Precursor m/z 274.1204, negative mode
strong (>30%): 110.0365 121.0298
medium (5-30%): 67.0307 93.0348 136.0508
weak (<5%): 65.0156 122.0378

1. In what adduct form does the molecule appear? [M-H]-
2. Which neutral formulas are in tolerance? C14H17N3O3 (+2.5 ppm), C12H22NO4P (-3.5 ppm), C9H18ClN7O (+5.6 ppm), C9H17F4N3O2 (+7.2 ppm), C14H20ClF2N (+8.9 ppm); 17 CHNOPSFCl formulas within 10 ppm
3. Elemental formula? C14H17N3O3
4. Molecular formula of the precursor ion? C14H16N3O3-
5. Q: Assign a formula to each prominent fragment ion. 136.0508 C6H6N3O-, 121.0298 C7H5O2-, 110.0365 C4H4N3O-, 93.0348 C6H5O-, 67.0307 C3H3N2-
6. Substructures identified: amide, methoxy, benzene ring, pyrazole
7. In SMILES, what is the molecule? COc1ccc(CCNC(=O)c2cc[nH]n2)cc1OC
8. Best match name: N-[2-(3,4-dimethoxyphenyl)ethyl]-1H-pyrazole-3-carboxamide
9. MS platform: Bruker timsTOF Pro 2
10. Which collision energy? 40 eV
11. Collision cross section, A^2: 163.4
